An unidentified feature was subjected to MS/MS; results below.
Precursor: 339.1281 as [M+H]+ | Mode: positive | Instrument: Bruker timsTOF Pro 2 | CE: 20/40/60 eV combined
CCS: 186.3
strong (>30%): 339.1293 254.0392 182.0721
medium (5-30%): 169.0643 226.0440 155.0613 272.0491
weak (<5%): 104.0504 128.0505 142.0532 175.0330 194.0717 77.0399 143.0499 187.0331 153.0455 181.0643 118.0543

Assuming [M+H]+, what neutral mass results? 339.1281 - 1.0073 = 338.1208 Da.
Of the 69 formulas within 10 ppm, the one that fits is C18H18N4OS (+2.0 ppm, RDBE 12).
Interpreting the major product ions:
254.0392 C13H8N3OS+, loss of piperidine (C5H11N)
226.0440 C12H8N3S+, loss of C6H11NO
Substructures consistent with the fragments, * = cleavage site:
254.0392 *C(=O)c1csc(-c2cnn(-c3ccccc3)c2)n1
226.0440 *c1csc(-c2cnn(-c3ccccc3)c2)n1
It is 1-[2-(1-phenyl-1H-pyrazol-4-yl)-1,3-thiazole-4-carbonyl]piperidine, C18H18N4OS; SMILES string C1CCN(C(=O)c2csc(-c3cnn(-c4ccccc4)c3)n2)CC1.
